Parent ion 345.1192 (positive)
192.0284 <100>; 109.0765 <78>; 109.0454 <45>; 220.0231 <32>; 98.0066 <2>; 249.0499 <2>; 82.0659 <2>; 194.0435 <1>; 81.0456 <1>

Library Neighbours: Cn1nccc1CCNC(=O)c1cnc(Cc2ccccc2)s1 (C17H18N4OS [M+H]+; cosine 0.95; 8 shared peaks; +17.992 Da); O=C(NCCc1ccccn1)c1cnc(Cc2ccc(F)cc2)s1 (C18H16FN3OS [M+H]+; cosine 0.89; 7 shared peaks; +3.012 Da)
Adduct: [M+H]+
Candidate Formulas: C17H17FN4OS (+3.5 ppm), C13H17FN4O6 (-3.7 ppm), C21H19ClF2 (-7.0 ppm), C10H19F6N2O2P (+9.0 ppm), C11H22ClFN4O3S (+9.9 ppm); 80 CHNOPSFCl formulas within 10 ppm
Formula: C17H17FN4OS
Fragments: 192.0284 C10H7FNS+, 109.0765 C6H9N2+, 109.0454 C7H6F+
Smiles: Cn1nccc1CCNC(=O)c1cnc(Cc2ccccc2F)s1
Instrument: Bruker timsTOF Pro 2
Collision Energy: 40 eV
